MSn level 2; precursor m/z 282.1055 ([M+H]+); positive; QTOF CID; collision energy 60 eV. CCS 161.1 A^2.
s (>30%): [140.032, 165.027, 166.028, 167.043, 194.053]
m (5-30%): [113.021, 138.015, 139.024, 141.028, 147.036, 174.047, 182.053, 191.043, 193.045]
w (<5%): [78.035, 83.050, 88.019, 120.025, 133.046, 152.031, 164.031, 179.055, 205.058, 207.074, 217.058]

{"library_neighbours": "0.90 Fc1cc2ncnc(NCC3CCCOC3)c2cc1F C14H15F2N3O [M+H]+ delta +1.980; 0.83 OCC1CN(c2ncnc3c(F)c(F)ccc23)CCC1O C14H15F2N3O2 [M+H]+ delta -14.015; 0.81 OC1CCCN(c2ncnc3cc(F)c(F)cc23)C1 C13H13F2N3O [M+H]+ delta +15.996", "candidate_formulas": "C8H19N5O2S2 (+0.7 ppm), C13H13F2N3O2 (+2.3 ppm), C8H14ClF2N7 (+5.3 ppm), C8H16FN5O3S (+8.7 ppm), C10H17F2N3O2S (-9.7 ppm); 22 CHNOPSFCl formulas within 10 ppm", "formula": "C13H13F2N3O2", "precursor_ion": "C13H14F2N3O2+", "fragments": "194.053 C9H6F2N3+, 167.043 C8H5F2N2+, 165.027 C8H3F2N2+", "groups": "alcohol; benzene ring; pyrimidine; aryl fluoride", "smiles": "OC1(CNc2ncnc3cc(F)c(F)cc23)CCOC1", "name": "3-{[(6,7-difluoroquinazolin-4-yl)amino]methyl}oxolan-3-ol"}
